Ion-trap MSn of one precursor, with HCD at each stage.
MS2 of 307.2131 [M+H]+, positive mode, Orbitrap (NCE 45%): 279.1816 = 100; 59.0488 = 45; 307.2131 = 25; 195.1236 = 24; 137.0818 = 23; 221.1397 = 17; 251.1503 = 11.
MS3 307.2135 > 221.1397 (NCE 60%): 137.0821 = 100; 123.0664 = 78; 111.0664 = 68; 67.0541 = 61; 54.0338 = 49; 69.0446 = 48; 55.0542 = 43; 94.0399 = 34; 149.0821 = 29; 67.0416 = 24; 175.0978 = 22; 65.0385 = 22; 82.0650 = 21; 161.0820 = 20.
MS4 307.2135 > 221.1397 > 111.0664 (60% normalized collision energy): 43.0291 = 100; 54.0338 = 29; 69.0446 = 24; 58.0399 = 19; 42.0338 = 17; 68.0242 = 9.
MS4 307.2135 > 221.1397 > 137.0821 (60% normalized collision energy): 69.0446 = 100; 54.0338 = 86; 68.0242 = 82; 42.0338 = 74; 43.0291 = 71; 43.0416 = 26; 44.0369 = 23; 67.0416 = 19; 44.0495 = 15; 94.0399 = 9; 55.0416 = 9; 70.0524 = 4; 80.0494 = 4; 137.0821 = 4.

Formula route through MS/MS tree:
C16H27N4O2+ -(C5H10O)-> C11H17N4O+ -(C7H10O)-> C4H7N4+
C16H27N4O2+ -(C5H10O)-> C11H17N4O+ -(C5H8O)-> C6H9N4+
1. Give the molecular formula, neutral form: C16H26N4O2
2. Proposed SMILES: C1(c2nnc(N3CCOC4(CCC4)C3)n2CCOC)CCC1
